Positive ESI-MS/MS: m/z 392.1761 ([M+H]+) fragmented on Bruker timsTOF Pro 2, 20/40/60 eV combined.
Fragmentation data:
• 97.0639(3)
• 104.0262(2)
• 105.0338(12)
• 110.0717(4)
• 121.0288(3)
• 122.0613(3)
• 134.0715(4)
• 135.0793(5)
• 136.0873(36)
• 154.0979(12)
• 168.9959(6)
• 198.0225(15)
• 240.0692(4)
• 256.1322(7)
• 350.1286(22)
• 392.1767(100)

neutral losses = C3H6 (propene) to 350.1286
formula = C18H25N5O3S
smiles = Cc1nc2n(n1)CC(NC(=O)c1cccc(S(=O)(=O)N(C)C(C)C)c1)CC2
name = 3-[methyl(propan-2-yl)sulfamoyl]-N-{2-methyl-5H,6H,7H,8H-[1,2,4]triazolo[1,5-a]pyridin-6-yl}benzamide
